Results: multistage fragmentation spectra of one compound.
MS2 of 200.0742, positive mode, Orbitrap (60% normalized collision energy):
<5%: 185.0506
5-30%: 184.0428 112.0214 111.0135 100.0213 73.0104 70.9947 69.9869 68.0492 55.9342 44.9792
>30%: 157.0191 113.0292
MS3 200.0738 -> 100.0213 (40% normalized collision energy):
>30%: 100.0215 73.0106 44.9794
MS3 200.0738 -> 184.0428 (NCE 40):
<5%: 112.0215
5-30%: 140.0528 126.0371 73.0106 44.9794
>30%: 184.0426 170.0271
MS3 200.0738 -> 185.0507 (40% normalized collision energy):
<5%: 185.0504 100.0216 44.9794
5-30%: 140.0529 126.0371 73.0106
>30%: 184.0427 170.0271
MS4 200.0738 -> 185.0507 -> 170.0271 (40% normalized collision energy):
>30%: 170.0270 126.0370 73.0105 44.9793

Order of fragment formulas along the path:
C9H14NO2S+ -(C5H8O2)-> C4H6NS+
C9H14NO2S+ -(CH4)-> C8H10NO2S+
C9H14NO2S+ -(CH3)-> C8H11NO2S+ -(CH3)-> C7H8NO2S+
ADDUCT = [M+H]+
FORMULA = C9H13NO2S
SMILES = Cc1nc(CC(C)C)sc1C(=O)O
